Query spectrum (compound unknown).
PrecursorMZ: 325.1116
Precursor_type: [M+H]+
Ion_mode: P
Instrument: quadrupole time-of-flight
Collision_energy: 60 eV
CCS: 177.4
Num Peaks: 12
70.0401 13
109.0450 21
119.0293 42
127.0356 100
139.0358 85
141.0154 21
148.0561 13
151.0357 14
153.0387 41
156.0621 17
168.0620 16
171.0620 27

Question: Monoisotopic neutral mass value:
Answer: 324.1034
Question: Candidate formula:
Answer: C14H14F2N4O3
Question: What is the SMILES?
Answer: COC(=O)C(C)(NC(=O)Cn1cncn1)c1cc(F)ccc1F
